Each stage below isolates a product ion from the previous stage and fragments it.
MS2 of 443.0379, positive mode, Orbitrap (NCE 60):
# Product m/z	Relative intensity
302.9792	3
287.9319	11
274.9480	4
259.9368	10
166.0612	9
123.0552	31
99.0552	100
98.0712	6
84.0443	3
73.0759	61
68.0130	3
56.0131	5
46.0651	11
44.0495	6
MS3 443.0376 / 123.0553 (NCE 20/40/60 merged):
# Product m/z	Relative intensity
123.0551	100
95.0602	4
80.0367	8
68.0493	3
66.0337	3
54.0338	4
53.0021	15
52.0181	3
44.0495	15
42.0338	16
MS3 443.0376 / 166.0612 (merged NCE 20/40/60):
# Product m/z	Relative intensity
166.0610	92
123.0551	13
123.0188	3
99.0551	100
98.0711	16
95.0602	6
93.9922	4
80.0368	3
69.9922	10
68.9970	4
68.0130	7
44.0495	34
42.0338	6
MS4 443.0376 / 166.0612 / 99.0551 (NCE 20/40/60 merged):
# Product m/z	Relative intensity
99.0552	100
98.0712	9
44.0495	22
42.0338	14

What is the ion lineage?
C16H17FIN4O2+, minus C10H10FIN2O gives C6H7N2O+
C16H17FIN4O2+, minus C9H9FIN gives C7H8N3O2+
{"adduct": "[M+H]+", "formula": "C16H16FIN4O2", "smiles": "CN(C)C=Nc1cc(=O)n(C2CC2)c(=O)n1-c1ccc(I)cc1F"}
